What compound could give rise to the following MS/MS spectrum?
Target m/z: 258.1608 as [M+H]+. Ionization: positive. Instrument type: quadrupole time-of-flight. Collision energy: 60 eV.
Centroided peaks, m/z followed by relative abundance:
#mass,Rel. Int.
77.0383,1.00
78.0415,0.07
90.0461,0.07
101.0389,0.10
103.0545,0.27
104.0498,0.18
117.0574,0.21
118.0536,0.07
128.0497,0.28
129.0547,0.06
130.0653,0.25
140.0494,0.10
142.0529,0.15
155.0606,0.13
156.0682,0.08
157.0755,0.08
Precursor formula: C15H20N3O+. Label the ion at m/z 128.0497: C9H6N+. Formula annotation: C15H19N3O. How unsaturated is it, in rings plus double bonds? 8. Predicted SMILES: CC(C)(C)C(=O)NCc1cnn(-c2ccccc2)c1.
